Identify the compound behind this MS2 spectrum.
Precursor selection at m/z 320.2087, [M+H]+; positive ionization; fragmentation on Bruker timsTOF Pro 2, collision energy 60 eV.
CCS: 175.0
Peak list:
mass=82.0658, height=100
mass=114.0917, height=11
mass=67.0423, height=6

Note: [M+H]+ assumed; M = 320.2087 - 1.0073 = 319.2014 Da.
Elemental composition C16H25N5O2 (+1.9 ppm, RDBE 7), picked from 11 formulas within 10 ppm.
MS2 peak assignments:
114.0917 C6H12NO+, loss of C10H14N4O
82.0658 C5H8N+, loss of C11H18N4O2
67.0423 C4H5N+, loss of C12H21N4O2
The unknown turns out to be 4-{4-[(2S,4S)-4-methoxy-1-methylpyrrolidine-2-carbonyl]piperazin-1-yl}-2-methylpyrimidine; its formula is C16H25N5O2 and its SMILES is COC1CC(C(=O)N2CCN(c3ccnc(C)n3)CC2)N(C)C1.
